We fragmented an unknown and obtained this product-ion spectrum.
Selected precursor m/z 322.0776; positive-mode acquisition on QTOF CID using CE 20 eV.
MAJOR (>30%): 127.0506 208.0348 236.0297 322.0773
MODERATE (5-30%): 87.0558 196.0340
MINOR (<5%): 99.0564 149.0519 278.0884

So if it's [M+H]+, the molecule itself is 322.0776 - 1.0073 = 321.0703 Da.
Elemental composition C13H12FN5O2S (+2.3 ppm, RDBE 10), picked from 73 formulas within 10 ppm.
The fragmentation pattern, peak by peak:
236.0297 C10H7FN3OS+, loss of C3H6N2O
208.0348 C9H7FN3S+, loss of C4H6N2O2
196.0340 C8H7FN3S+, loss of C5H6N2O2
127.0506 C5H7N2O2+, loss of C8H6FN3S
87.0558 C3H7N2O+, loss of C10H6FN3OS
Product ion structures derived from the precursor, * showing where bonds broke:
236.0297 *C(=O)CSc1nnc(-c2ccccc2F)[nH]1
208.0348 *CSc1nnc(-c2ccccc2F)[nH]1
196.0340 *Sc1nnc(-c2ccccc2F)[nH]1
127.0506 *CC(=O)N1CCNC1=O
Assigned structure O=C(CSc1nnc(-c2ccccc2F)[nH]1)N1CCNC1=O; molecular formula C13H12FN5O2S.
